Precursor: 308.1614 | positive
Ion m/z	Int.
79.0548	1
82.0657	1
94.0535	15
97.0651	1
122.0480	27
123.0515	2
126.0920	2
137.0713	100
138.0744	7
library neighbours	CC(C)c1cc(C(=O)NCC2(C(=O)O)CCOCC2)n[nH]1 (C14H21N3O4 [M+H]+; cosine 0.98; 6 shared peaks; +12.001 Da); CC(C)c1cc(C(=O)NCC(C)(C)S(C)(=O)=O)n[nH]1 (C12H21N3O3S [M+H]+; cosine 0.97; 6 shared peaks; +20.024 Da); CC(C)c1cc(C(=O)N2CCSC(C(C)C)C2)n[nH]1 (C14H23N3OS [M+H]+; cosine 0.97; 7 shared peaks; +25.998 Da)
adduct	[M+H]+
neutral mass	307.1532
candidate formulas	C16H17N7 (-1.4 ppm), C15H21N3O4 (+3.0 ppm), C15H21F4NO (-5.9 ppm), C9H22N7O3P (+6.3 ppm); 22 CHNOPSFCl formulas within 10 ppm
formula	C15H21N3O4
rdbe	7
smiles	CC(C)c1cc(C(=O)N2CC3COCCC3(C(=O)O)C2)n[nH]1
name	(3aS,7aS)-2-[5-(propan-2-yl)-1H-pyrazole-3-carbonyl]-octahydropyrano[3,4-c]pyrrole-7a-carboxylic acid
instrument	Bruker timsTOF Pro 2
collision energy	60 eV
ccs	173.1
